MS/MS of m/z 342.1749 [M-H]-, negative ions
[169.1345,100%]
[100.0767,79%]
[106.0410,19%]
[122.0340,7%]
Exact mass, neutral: 343.1820
Proposed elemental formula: C15H23F2N5O2
Which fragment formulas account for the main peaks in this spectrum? 169.1345 C9H17N2O-; 106.0410 C5H4N3-; 100.0767 C5H10NO-
Give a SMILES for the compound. CC(C)(C)C(=O)N1CCN(C(=O)NCc2nccn2C(F)F)CC1
Which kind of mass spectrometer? Bruker timsTOF Pro 2
Which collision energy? 40 eV
Collision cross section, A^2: 184.0
